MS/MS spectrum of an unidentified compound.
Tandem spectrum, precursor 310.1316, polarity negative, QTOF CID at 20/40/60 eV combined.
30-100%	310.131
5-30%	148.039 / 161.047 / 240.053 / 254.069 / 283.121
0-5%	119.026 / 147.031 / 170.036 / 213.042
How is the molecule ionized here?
[M-H]-
Formula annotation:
C16H17N5O2
SMILES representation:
C(Nc1ncnc2onc(C)c12)c1ccnc(OCC2CC2)c1
